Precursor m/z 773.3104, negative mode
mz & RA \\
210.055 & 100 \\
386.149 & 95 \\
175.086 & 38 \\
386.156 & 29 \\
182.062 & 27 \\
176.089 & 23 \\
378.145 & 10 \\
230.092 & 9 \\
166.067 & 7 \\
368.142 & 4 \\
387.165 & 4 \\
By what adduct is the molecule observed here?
[2M-H]-
Determine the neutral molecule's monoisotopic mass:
387.1583
Molecular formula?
C23H21N3O3
Determine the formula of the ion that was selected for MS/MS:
C46H41N6O6-
Which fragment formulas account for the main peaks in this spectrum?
368.142 C23H18N3O2-; 230.092 C12H12N3O2-; 210.055 C13H8NO2-; 182.062 C12H8NO-; 175.086 C10H11N2O-; 166.067 C12H8N-
Calculate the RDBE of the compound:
15
2D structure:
O=C(CNC(=O)c1ccc2ccccc2c1)Nc1cccc(N2CCCC2=O)c1
Instrument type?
Bruker timsTOF Pro 2
Collision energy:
60 eV
Collision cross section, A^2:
272.9
